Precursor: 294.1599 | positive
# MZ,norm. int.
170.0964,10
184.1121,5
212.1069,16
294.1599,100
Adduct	[M+H]+
Neutral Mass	293.1528
Candidate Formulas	C18H19N3O (-0.6 ppm), C10H23N5O3S (+1.6 ppm), C10H21ClFN7 (-1.6 ppm), C11H16FN9 (+4.6 ppm); 8 CHNOPSFCl formulas within 5 ppm
Formula	C18H19N3O
Fragments	212.1069 C14H14NO+, 184.1121 C13H14N+, 170.0964 C12H12N+
Smiles	Cc1nccn1CC1CCc2c(c3ccccc3n2C)C1=O
Name	ondansetron
Instrument	Orbitrap ID-X
Collision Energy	NCE 20
